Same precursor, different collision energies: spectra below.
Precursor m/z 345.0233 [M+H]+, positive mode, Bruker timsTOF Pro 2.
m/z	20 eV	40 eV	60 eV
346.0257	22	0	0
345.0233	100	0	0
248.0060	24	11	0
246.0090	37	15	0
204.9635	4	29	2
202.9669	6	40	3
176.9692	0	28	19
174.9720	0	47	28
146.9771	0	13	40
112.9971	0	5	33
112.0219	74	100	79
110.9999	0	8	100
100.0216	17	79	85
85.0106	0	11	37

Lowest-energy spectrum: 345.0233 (C14H15Cl2N2O2S+) on top. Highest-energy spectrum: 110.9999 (C6H4Cl+) on top.
{"fragments": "246.0090 C10H10Cl2NO2+, 112.0219 C5H6NS+, 110.9999 C6H4Cl+, 100.0216 C4H6NS+", "formula": "C14H14Cl2N2O2S", "smiles": "C(=O)(O)C(c1cccc(Cl)c1Cl)N(C)Cc1scnc1C"}
